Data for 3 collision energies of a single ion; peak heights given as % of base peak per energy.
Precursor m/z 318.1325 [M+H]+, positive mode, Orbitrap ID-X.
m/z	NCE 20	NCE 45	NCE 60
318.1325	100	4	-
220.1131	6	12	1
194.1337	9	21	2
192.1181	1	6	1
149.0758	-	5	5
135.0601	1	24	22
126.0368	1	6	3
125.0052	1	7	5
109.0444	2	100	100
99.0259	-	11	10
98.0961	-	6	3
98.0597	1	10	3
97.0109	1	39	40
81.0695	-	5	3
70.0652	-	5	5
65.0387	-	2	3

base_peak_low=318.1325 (C18H21FNOS+); base_peak_high=109.0444 (C7H6F+)
Fragments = 220.1131 C13H15FNO+, 194.1337 C12H17FN+, 135.0601 C9H8F+, 109.0444 C7H6F+, 99.0259 C5H7S+, 97.0109 C5H5S+
Formula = C18H20FNOS
Smiles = O=C(Cc1cccs1)N1CCCCC(c2ccc(F)cc2)C1
